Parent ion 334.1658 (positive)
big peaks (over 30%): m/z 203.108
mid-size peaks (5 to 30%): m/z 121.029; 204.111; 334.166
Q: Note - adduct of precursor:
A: [M+H]+
Q: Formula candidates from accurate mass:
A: C18H23NO5 (+2.7 ppm), C12H25F2NO7 (-4.2 ppm), C10H26Cl2FN7 (-7.7 ppm); 33 CHNOPSFCl formulas within 10 ppm
Q: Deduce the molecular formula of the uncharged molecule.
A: C18H23NO5
Q: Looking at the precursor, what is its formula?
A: C18H24NO5+
Q: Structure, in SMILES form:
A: O=C(O)C1COCCN1C(=O)c1cccc(OC2CCCCC2)c1
Q: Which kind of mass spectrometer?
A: Bruker timsTOF Pro 2
Q: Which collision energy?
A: 20 eV
Q: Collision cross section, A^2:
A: 185.6
